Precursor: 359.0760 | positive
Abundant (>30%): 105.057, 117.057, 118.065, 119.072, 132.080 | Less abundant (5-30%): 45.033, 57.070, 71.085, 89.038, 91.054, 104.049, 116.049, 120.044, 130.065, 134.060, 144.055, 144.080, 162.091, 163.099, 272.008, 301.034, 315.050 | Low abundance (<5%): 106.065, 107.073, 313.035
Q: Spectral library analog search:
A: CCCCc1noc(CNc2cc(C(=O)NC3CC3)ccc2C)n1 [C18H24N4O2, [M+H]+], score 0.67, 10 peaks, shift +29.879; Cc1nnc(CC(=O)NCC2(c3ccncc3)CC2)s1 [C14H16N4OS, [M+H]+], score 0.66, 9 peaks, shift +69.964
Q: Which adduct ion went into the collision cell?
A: [M+H]+
Q: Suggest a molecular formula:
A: C16H14ClF3N2O2
Q: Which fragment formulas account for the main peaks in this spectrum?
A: 132.080 C9H10N+; 118.065 C8H8N+; 105.057 C7H7N+
Q: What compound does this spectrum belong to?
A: 4-(4-{[3-chloro-5-(trifluoromethyl)-2-pyridinyl]oxy}phenyl)morpholine
Q: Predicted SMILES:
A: C1CN(c2ccc(Oc3ncc(C(F)(F)F)cc3Cl)cc2)CCO1
Q: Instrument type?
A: Orbitrap ID-X
Q: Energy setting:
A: 60% (normalized)
